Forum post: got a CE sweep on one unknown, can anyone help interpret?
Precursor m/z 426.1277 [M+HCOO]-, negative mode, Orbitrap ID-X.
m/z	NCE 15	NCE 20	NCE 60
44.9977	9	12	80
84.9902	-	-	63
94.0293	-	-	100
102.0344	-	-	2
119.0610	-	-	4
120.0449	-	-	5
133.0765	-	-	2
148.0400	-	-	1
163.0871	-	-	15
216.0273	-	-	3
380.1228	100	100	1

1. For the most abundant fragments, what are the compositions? 380.1228 C18H17F3N3O3-, 163.0871 C9H11N2O-, 84.9902 CF3O-
2. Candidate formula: C18H18F3N3O3
3. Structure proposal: O=C(NCc1ccc(OC(F)(F)F)cc1)c1cncc(N2CCOCC2)c1
